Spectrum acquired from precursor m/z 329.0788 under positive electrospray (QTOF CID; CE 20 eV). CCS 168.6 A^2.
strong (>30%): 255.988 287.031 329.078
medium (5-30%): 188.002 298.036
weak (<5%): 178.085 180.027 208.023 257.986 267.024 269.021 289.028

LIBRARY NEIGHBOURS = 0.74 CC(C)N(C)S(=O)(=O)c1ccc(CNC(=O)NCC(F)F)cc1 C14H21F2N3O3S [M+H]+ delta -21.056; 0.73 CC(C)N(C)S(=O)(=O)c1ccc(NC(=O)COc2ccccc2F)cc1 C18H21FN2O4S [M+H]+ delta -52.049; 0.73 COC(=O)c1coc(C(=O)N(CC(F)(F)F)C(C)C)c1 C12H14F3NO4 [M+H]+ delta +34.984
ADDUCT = [M+H]+
FORMULA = C11H15F3N2O4S
FRAGMENTS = 298.036 C10H11F3NO4S+; 287.031 C8H10F3N2O4S+; 267.024 C8H9F2N2O4S+; 255.988 C7H5F3NO4S+; 188.002 C6H6NO4S+
GROUPS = amide; sulfonamide; furan; trifluoromethyl
SMILES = CCCN(CC(F)(F)F)C(=O)c1ccc(S(=O)(=O)NC)o1
